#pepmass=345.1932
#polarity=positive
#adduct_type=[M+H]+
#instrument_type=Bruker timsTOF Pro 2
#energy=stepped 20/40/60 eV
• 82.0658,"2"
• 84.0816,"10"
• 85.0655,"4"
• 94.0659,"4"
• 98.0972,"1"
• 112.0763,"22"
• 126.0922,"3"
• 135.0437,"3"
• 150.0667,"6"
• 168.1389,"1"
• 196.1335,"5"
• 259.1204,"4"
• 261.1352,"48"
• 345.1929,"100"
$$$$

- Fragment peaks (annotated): 261.1352 C13H17N4O2+; 150.0667 C7H8N3O+; 112.0763 C6H10NO+; 85.0655 C5H9O+; 84.0816 C5H10N+
- Write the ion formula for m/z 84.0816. C5H10N+
- Neutral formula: C18H24N4O3
- Sum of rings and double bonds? 9
- Proposed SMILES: COc1ncccc1-c1noc(C2CCN(C(=O)C(C)(C)C)CC2)n1
